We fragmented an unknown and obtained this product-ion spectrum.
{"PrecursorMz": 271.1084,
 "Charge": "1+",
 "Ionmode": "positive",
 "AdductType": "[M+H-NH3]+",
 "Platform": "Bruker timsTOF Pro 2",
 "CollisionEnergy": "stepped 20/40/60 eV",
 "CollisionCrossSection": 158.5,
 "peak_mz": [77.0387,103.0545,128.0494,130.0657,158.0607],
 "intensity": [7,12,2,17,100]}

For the [M+H-NH3]+ case the neutral comes to 271.1084 + 16.0193 = 287.1277 Da.
Formula: C15H17N3O3, +2.4 ppm, RDBE 9 (one of 27 candidates at 10 ppm).
Can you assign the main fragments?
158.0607 C10H8NO+, loss of C5H7NO2
130.0657 C9H8N+, loss of C6H7NO3; indolylmethyl (quinolinium)
77.0387 C6H5+, loss of C9H10N2O3; phenyl
Annotation: Cn1cc(C(=O)N2CCOCC2C(N)=O)c2ccccc21, C15H17N3O3
